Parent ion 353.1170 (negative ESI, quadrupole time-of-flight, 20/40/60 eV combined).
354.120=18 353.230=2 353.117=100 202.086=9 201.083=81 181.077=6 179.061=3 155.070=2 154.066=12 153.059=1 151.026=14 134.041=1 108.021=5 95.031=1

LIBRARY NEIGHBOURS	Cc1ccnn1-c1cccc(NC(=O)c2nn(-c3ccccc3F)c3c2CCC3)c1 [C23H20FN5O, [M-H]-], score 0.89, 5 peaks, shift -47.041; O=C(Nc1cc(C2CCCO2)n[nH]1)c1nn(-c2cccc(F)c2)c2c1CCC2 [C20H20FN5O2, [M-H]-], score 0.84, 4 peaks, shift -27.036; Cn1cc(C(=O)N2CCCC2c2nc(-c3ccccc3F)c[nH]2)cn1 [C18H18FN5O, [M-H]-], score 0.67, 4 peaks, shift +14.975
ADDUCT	[M-H]-
NEUTRAL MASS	354.1241
CANDIDATE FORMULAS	C17H15FN6O2 (+0.6 ppm), C11H19F5N2O5 (+8.1 ppm), C16H22F4O2S (-9.6 ppm); 89 CHNOPSFCl formulas within 10 ppm
FORMULA	C17H15FN6O2
PRECURSOR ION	C17H14FN6O2-
FRAGMENTS	201.083 C12H10FN2-; 181.077 C12H9N2-; 151.026 C5H3N4O2-; 108.021 C4H2N3O-
SMILES	NC(=O)c1cc(NC(=O)c2nn(-c3ccccc3F)c3c2CCC3)[nH]n1
